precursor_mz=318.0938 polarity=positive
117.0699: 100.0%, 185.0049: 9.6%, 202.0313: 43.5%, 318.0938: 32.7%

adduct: [M+H]+
neutral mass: 317.0863
formula: C17H13F2NO3
precursor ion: C17H14F2NO3+
fragments: 202.0313 C8H6F2NO3+, 185.0049 C8H3F2O3+, 117.0699 C9H9+
smiles: O=C(NC1Cc2ccccc2C1)c1ccc2c(c1)OC(F)(F)O2
instrument: Orbitrap ID-X
collision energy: NCE 20
